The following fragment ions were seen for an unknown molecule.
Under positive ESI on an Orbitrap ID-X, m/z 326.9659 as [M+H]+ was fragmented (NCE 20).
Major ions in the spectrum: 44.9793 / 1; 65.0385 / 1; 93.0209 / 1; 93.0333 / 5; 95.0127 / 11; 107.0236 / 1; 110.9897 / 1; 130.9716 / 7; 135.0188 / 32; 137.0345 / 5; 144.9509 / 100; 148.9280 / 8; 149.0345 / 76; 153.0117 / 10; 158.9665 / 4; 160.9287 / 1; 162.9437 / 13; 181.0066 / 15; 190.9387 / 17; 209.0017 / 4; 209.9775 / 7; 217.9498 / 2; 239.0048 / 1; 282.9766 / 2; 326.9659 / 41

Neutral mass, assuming [M+H]+: 326.9659 - 1.0073 = 325.9586 Da.
Formula: C12H7ClN2O3S2, -0.1 ppm, RDBE 10 (one of 42 candidates at 5 ppm).
Can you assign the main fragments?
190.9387 C6H4ClOS2+, loss of C6H4N2O2
181.0066 C7H5N2O2S+, loss of C5H3ClOS
162.9437 C5H4ClS2+, loss of C7H4N2O3
144.9509 C5H2ClOS+, loss of C7H6N2O2S
135.0188 C6H3N2O2+, loss of C6H5ClOS2
Likely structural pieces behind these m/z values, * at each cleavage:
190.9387 *SCC(=O)c1ccc(Cl)s1
181.0066 *CSc1nnc(-c2ccco2)o1
144.9509 *C(=O)c1ccc(Cl)s1
135.0188 *c1nnc(-c2ccco2)o1
Final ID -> O=C(CSc1nnc(-c2ccco2)o1)c1ccc(Cl)s1 | C12H7ClN2O3S2
